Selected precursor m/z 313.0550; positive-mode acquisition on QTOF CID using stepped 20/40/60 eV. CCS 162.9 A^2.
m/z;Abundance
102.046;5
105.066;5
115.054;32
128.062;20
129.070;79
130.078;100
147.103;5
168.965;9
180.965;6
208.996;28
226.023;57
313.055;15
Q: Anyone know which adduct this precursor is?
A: [M+H]+
Q: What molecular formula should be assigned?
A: C13H17BrN2O2
Q: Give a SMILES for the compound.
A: NC(CO)C(=O)NCC1(c2ccccc2Br)CC1
